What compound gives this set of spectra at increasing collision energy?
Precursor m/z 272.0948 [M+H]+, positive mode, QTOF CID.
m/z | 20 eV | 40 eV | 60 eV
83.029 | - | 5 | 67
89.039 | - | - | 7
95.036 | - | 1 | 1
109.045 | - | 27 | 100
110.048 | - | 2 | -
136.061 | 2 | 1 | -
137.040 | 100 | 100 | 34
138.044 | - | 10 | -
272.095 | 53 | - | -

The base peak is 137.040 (C8H6FO+) when the collision energy is low and 109.045 (C7H6F+) when it is high.
Annotated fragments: 137.040 C8H6FO+; 109.045 C7H6F+. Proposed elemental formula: C13H10FN5O. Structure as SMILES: Cc1ccc(C(=O)Nc2ccnc3ncnn23)c(F)c1. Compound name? 2-fluoro-4-methyl-N-{[1,2,4]triazolo[1,5-a]pyrimidin-7-yl}benzamide.
